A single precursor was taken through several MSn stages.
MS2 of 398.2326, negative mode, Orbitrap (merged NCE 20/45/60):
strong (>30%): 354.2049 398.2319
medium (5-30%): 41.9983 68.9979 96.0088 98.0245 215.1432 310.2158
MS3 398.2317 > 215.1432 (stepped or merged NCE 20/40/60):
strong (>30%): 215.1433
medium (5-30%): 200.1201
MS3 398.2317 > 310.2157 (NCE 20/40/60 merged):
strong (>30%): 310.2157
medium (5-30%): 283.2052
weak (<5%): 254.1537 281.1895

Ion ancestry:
C24H32NO4- -(C9H13NO3)-> C15H19O-
C24H32NO4- -(C3H4O3)-> C21H28NO-
{"adduct": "[M-H]-", "formula": "C24H33NO4", "class": "Pyrrolines", "smiles": "CC=CC=CC1C=CC2CC(C)CCC2C1(C)C(O)=C1C(=O)NC(C(C)O)C1=O", "name": "Altersetin"}
